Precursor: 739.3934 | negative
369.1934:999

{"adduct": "[2M-H]-", "neutral_mass": "370.2005", "formula": "C20H26N4O3", "precursor_ion": "C40H51N8O6-", "instrument": "Bruker timsTOF Pro 2", "collision_energy": "20 eV", "ccs": "283.9"}
